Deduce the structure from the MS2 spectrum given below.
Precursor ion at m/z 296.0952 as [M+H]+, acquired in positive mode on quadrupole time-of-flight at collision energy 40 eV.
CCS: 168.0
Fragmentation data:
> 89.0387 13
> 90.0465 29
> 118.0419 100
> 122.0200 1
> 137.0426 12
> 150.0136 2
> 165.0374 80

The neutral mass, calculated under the [M+H]+ assumption, is 296.0952 - 1.0073 = 295.0879 Da.
Considering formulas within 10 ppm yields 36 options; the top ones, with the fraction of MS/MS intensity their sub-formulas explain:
C14H17NO4S +0.3 ppm, 100%
C12H11F2N5O2 -0.5 ppm, 100%
C8H18N5O3PS +3.8 ppm, 100%
C15H13N5S -4.2 ppm, 100%
C10H13N7O2S +9.4 ppm, 100%
No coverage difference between C14H17NO4S and C15H13N5S was observed; formula = C14H17NO4S (+0.3 ppm, RDBE 7).
Product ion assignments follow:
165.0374 C9H9OS+, loss of C5H9NO3
137.0426 C8H9S+, loss of C6H9NO4
118.0419 C8H6O+, loss of C6H12NO3S
90.0465 C7H6+, loss of C7H12NO4S
89.0387 C7H5+, loss of C7H13NO4S
ID: C(SC)c1ccc(C(=O)N2CCOC(C(=O)O)C2)cc1  FORMULA: C14H17NO4S
